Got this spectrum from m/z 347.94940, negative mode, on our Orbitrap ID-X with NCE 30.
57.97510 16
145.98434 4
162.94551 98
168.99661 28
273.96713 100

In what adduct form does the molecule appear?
[M-H]-
Molecular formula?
C11H9ClFN3OS3
Major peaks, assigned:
273.96713 C9H6ClFN3S2-; 57.97510 CNS-
SMILES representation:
CSc1nsc(SCC(=O)Nc2ccc(F)c(Cl)c2)n1
